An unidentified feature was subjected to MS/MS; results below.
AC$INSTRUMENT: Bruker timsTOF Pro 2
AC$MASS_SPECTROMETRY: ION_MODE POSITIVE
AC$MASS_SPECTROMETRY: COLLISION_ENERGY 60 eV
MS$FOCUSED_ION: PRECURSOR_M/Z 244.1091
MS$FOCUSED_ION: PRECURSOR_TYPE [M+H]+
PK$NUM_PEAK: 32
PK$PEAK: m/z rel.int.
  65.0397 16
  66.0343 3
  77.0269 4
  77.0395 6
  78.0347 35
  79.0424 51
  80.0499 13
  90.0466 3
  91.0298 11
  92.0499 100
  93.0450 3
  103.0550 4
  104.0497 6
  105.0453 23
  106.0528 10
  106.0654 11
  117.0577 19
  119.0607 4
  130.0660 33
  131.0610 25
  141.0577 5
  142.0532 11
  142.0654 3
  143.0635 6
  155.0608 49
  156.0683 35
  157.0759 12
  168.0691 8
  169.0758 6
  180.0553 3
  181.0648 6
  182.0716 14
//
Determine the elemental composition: C13H13N3O2. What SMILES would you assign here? CN(Cc1ccccn1)c1cccc(C(=O)O)n1.
